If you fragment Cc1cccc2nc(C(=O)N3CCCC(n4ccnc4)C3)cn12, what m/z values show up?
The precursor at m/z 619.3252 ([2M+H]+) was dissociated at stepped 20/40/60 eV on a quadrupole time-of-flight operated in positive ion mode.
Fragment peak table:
153.1404(3)
158.0601(2)
159.0553(19)
188.0815(6)
242.1289(100)
310.1635(83)
